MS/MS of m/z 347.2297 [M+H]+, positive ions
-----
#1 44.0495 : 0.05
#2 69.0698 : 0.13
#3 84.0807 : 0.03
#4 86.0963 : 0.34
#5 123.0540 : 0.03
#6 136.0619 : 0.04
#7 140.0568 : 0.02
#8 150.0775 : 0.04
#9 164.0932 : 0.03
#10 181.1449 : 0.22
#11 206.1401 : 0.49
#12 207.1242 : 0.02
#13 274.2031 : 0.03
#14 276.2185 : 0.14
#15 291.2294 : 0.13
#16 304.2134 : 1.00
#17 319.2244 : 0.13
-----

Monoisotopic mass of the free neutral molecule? 346.2230. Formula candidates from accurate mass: C16H26N8O (-1.5 ppm), C11H26F4N8 (+2.2 ppm), C18H29F3N2O (-2.2 ppm), C15H30N4O5 (+2.3 ppm); 9 CHNOPSFCl formulas within 5 ppm. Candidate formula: C16H26N8O. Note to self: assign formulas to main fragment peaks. 181.1449 C9H17N4+, 164.0932 C7H10N5+, 150.0775 C6H8N5+, 136.0619 C5H6N5+, 123.0540 C4H5N5+, 86.0963 C5H12N+, 69.0698 C5H9+. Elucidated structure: C1CCCC1CCc1nc(NC(=O)C(C(C)CC)n2cnnn2)n[nH]1. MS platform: Orbitrap ID-X. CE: merged NCE 15/20/60.
